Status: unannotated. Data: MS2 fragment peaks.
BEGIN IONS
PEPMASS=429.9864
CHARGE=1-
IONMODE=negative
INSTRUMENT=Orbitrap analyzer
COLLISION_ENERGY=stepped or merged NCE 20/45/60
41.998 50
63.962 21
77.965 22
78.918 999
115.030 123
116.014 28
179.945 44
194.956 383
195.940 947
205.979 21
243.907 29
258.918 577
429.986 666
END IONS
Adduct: [M-H]-
Formula: C18H14BrN3O3S
Smiles: Cc1cccc2c(CC(=O)NS(=O)(=O)c3cc(Br)cc(C#N)c3)c[nH]c12
